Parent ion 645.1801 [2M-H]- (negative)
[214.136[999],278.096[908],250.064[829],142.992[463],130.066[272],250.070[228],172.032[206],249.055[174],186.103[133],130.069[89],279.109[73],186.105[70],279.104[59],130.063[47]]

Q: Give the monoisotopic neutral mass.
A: 323.0940
Q: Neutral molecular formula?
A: C14H17N3O4S
Q: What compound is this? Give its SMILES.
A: CCn1cc(S(=O)(=O)Nc2cccc(CC(=O)O)c2)nc1C
Q: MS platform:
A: Bruker timsTOF Pro 2
Q: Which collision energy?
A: 60 eV
Q: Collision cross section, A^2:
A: 236.0
